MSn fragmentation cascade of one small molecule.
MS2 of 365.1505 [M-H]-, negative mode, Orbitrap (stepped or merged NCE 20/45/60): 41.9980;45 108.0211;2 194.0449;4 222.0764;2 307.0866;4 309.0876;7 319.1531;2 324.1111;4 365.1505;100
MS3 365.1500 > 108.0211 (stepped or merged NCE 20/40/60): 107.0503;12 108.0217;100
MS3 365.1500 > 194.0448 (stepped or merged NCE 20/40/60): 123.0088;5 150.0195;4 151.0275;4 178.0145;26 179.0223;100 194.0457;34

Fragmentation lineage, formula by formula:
C21H21N2O4- -(C15H17N2O2)-> C6H4O2-
C21H21N2O4- -(C12H13N)-> C9H8NO4-
{"formula": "C21H22N2O4", "class": "Organoheterocyclic compounds / Indoles and derivatives", "smiles": "COc1cc2c(cc1C(=O)NCCc1c[nH]c3ccccc13)OCCCO2"}
